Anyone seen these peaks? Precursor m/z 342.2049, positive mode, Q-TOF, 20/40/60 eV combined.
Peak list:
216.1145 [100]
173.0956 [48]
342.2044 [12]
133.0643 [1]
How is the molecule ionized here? [M+H]+. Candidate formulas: C15H32ClNO5 (+2.1 ppm), C17H23N7O (+3.6 ppm), C22H25F2N (+6.2 ppm); 31 CHNOPSFCl formulas within 10 ppm. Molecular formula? C17H23N7O. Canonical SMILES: CN(Cc1nncn1C)C(=O)c1cnc2c(c1)c(C(C)(C)C)nn2C.
